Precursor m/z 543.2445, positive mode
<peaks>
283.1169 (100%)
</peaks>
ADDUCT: [2M+Na]+
FORMULA: C13H16N4O2
INSTRUMENT: Bruker timsTOF Pro 2
COLLISION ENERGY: 20 eV
CCS: 237.8
